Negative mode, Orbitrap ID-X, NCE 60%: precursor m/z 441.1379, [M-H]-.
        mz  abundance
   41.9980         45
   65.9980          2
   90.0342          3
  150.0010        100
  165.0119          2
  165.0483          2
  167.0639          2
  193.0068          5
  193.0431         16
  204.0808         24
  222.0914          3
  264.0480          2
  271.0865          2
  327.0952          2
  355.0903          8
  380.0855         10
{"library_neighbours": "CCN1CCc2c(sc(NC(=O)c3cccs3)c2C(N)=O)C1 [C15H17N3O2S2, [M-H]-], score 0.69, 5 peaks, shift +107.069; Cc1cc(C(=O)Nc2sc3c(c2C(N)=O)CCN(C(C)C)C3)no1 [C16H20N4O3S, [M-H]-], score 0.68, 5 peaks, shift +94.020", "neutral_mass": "442.1463", "formula": "C25H22N4O2S", "fragments": "380.0855 C23H14N3OS-, 355.0903 C22H15N2OS-, 193.0431 C9H9N2OS-, 193.0068 C8H5N2O2S-, 150.0010 C7H4NOS-, 41.9980 CNO-", "smiles": "CN1CCc2c(sc(NC(=O)c3cc(-c4ccccc4)nc4ccccc34)c2C(N)=O)C1"}
